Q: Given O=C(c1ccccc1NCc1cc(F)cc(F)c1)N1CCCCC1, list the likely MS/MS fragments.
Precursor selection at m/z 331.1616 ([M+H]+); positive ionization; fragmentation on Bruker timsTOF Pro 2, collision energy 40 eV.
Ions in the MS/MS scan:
{"mass": [77.0390, 86.0969, 127.0365, 132.0454, 141.0159, 198.0723, 201.0516, 218.0786, 226.0670, 228.0626, 229.0463, 229.0695, 230.0544, 244.0578, 245.0655, 246.0732], "intensity": [3, 4, 31, 64, 13, 10, 9, 8, 28, 10, 8, 10, 6, 7, 8, 100]}
CCS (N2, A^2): 172.6
